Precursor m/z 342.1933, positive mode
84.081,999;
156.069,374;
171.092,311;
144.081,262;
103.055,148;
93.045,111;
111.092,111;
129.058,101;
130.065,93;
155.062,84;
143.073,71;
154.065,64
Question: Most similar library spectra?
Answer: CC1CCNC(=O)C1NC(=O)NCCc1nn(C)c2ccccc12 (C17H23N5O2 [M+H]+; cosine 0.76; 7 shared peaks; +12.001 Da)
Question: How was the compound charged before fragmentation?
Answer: [M+H]+
Question: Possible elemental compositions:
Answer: C18H23N5O2 (+2.5 ppm), C15H27N5O2S (-7.4 ppm), C11H28N5O5P (+9.4 ppm); 32 CHNOPSFCl formulas within 10 ppm
Question: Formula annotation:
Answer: C18H23N5O2
Question: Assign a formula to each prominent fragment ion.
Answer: 171.092 C11H11N2+, 156.069 C10H8N2+, 103.055 C8H7+, 93.045 C5H5N2+, 84.081 C5H10N+
Question: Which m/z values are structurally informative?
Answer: 84.081 = tetrahydropyridinium (piperidine type)
Question: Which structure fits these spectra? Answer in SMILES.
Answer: c1cccc(C(C)NC(=O)NC2C(=O)NCCC2C)c1-n1cccn1
Question: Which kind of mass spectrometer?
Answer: Bruker timsTOF Pro 2
Question: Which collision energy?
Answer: 60 eV
Question: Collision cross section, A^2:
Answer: 181.3
